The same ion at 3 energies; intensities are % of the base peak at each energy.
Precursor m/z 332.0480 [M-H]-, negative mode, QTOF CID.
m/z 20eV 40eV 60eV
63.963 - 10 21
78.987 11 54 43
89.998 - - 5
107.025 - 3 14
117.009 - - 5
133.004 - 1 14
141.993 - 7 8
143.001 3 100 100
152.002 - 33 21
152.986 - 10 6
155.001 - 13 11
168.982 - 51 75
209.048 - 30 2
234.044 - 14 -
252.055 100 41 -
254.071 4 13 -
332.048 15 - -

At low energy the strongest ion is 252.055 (C11H11ClN3O2-), but at high energy 143.001 (C5H4ClN2O-) outgrows it.
Fragments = 254.071 C11H13ClN3O2-; 252.055 C11H11ClN3O2-; 234.044 C11H9ClN3O-; 209.048 C10H10ClN2O-; 168.982 C6H2ClN2O2-; 155.001 C6H4ClN2O-; 152.986 C6H2ClN2O-; 152.002 C6H3ClN3-
Formula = C12H16ClN3O4S
Name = N-(5-chloro-3-hydroxypyridin-2-yl)-1-methanesulfonylpiperidine-2-carboxamide
Smiles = CS(=O)(=O)N1CCCCC1C(=O)Nc1ncc(Cl)cc1O
